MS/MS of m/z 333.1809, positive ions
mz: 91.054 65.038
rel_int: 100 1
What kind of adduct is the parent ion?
[M+H]+
Exact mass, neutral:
332.1736
Formula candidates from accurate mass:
C18H24N2O4 (0.0 ppm), C10H26ClFN6O3 (-0.8 ppm), C15H28ClF3O2 (+1.9 ppm), C11H21FN8O3 (+4.7 ppm); 19 CHNOPSFCl formulas within 5 ppm
Candidate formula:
C18H24N2O4
Sum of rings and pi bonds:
8
Which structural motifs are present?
carboxylic acid, tertiary amine, carbamate, benzene ring, piperazine, pyrrolidine
Putative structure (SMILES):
CC(C)(C)OC(=O)N1CC2CC1C(C(=O)O)N2Cc1ccccc1
Which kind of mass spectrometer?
Orbitrap ID-X
Collision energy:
NCE 60%
